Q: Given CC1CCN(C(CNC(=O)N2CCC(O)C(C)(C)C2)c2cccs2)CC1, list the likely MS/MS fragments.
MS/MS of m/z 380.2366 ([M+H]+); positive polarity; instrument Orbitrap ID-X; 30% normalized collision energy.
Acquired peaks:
MAJOR: 156.1019 [C8H14NO2+],281.1322 [C14H21N2O2S+] | MODERATE: 112.1121 [C7H14N+],138.0914 [C8H12NO+] | MINOR: 100.1120 [C6H14N+],251.1217 [C13H19N2OS+],380.2372 [C20H34N3O2S+]
